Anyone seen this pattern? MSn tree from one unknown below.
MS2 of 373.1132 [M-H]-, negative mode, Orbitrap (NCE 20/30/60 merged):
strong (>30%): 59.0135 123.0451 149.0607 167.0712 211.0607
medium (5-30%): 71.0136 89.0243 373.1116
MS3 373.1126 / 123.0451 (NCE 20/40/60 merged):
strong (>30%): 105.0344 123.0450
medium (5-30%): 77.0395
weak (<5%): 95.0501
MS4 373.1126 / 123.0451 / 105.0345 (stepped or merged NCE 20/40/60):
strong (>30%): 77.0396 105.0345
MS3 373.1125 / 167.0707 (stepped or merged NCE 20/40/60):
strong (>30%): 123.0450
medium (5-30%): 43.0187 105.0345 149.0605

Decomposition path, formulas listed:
C16H21O10-, minus C9H14O8 gives C7H7O2-, minus H2O gives C7H5O-
C16H21O10-, minus C7H10O7 gives C9H11O3-
formula	C16H22O10
smiles	O=C(O)C1=COC(OC2OC(CO)C(O)C(O)C2O)C2C(CO)=CCC12
name	Geniposidic acid
